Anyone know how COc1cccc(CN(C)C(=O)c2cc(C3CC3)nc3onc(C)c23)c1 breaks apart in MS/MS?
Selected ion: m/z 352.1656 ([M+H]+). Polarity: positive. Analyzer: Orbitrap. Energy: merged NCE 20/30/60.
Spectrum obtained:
msms = [(65.038, 50, "C5H5+"), (78.046, 35, "C6H6+"), (91.054, 436, "C7H7+"), (95.049, 110, "C6H7O+"), (105.044, 21, "C6H5N2+"), (106.041, 33), (121.065, 999, "C8H9O+"), (230.093, 71, "C12H12N3O2+"), (352.166, 85, "C20H22N3O3+")]
